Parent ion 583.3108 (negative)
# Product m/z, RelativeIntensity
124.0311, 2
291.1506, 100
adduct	[2M-H]-
formula	C16H21FN2O2
precursor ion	C32H41F2N4O4-
rdbe	7
instrument	Bruker timsTOF Pro 2
collision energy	stepped 20/40/60 eV
ccs	247.4
